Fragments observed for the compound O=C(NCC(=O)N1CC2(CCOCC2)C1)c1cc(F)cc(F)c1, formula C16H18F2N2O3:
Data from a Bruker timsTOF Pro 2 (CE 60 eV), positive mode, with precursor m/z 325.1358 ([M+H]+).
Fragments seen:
79.0544 2
113.0203 75
131.0309 3
141.0153 100
